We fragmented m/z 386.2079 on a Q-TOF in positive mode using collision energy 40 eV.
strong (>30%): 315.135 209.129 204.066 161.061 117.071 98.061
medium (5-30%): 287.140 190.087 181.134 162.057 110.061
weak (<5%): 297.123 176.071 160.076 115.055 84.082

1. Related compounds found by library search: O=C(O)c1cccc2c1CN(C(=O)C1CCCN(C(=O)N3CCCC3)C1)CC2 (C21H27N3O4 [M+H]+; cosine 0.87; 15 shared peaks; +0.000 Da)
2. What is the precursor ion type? [M+H]+
3. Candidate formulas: C21H27N3O4 (+1.2 ppm), C17H31F3NO3P (+3.3 ppm), C16H27F4N3O3 (+4.6 ppm), C13H32ClN7O2S (-5.3 ppm); 63 CHNOPSFCl formulas within 10 ppm
4. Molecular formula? C21H27N3O4
5. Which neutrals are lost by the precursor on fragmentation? C4H9N (pyrrolidine) to 315.135
6. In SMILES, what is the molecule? O=C(O)c1cccc2c1CCN(C(=O)C1CCCN(C(=O)N3CCCC3)C1)C2
